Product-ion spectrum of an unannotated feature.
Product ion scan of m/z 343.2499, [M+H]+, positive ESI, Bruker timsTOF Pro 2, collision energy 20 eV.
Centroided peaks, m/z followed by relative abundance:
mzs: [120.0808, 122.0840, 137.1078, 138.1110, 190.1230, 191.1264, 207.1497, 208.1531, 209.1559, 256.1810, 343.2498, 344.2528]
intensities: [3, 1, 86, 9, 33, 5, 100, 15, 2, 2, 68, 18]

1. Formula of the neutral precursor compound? C20H30N4O
2. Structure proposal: CC(C)(C)c1n[nH]cc1CNCc1ccccc1CN1CCOCC1
